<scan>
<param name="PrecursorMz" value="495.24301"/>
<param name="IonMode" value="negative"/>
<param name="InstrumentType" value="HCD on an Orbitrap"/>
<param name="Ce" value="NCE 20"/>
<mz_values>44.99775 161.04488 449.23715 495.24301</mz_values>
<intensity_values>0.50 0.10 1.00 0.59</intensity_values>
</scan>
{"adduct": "[M+HCOO]-", "neutral_mass": "450.2465", "candidate_formulas": "C26H40ClO2P (-1.4 ppm), C23H35FN4O2S (-3.7 ppm), C21H38O10 (-3.8 ppm); 61 CHNOPSFCl formulas within 5 ppm", "formula": "C21H38O10", "smiles": "CC(C)(OC1OC(CO)C(O)C(O)C1O)C1CCC(O)(CO)C2CC(O)C(C)(O)C2C1", "name": "Atractyloside B", "main_family": "Asteraceae"}
